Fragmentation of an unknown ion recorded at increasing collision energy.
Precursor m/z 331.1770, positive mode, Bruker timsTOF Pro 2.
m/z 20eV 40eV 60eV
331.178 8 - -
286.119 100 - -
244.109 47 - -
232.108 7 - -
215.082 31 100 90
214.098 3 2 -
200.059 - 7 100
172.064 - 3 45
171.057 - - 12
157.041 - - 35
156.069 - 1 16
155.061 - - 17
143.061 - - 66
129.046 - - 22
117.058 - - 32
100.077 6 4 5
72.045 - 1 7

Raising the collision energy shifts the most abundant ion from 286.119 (C15H16N3O3+) to 200.059 (C11H8N2O2+).
1. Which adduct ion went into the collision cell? [M+H]+
2. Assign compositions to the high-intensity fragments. 286.119 C15H16N3O3+, 244.109 C13H14N3O2+, 215.082 C12H11N2O2+, 200.059 C11H8N2O2+, 172.064 C10H8N2O+, 171.057 C10H7N2O+, 156.069 C10H8N2+, 155.061 C10H7N2+
3. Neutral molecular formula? C17H22N4O3
4. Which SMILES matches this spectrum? n1c(C(=O)NCCC(=O)N(C)C)ccn1-c1cc(C)ccc1OC
